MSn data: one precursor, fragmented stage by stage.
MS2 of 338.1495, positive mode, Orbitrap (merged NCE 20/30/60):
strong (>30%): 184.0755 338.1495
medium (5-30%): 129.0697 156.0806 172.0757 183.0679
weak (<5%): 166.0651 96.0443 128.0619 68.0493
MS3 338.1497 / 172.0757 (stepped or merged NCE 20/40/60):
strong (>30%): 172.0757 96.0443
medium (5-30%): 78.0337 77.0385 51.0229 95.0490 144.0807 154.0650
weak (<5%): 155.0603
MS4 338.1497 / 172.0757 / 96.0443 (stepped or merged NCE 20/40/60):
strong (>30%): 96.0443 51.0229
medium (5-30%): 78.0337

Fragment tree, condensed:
C19H20N3O3+, minus C8H10N2O2 gives C11H10NO+, minus C6H4 gives C5H6NO+
Adduct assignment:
[M+H]+
Proposed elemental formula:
C19H19N3O3
Translate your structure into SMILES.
Cc1noc(C)c1CC(=O)NCc1cccnc1Oc1ccccc1
Name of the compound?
2-(3,5-DIMETHYL-1,2-OXAZOL-4-YL)-N-[(2-PHENOXYPYRIDIN-3-YL)METHYL]ACETAMIDE
